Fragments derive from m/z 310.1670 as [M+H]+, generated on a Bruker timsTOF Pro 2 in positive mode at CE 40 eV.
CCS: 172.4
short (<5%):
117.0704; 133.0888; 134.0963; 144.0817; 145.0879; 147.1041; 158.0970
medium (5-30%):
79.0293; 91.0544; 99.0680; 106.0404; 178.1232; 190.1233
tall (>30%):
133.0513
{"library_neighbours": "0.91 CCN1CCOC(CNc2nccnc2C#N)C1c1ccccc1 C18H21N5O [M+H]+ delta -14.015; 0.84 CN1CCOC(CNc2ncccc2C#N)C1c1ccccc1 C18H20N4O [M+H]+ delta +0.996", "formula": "C17H19N5O", "fragments": "190.1233 C12H16NO+, 133.0513 C6H5N4+, 106.0404 C5H4N3+, 91.0544 C7H7+, 79.0293 C4H3N2+", "rdbe": "11", "smiles": "n1ccnc(NCC2OCCN(C)C2c2ccccc2)c1C#N"}
